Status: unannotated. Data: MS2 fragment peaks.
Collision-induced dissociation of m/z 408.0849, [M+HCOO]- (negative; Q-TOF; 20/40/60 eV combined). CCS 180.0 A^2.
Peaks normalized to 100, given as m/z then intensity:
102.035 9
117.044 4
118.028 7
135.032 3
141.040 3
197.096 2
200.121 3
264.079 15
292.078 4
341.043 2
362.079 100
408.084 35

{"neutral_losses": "CH2O2 (formic acid from the adduct) to 362.079", "formula": "C14H16F3N3O3S", "smiles": "N#Cc1ccccc1S(=O)(=O)N1CCN(CC(O)C(F)(F)F)CC1"}
